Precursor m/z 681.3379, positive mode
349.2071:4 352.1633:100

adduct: [2M+Na]+
formula: C18H23N3O3
precursor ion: C36H46N6NaO6+
instrument: Bruker timsTOF Pro 2
collision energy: 20 eV
ccs: 256.7
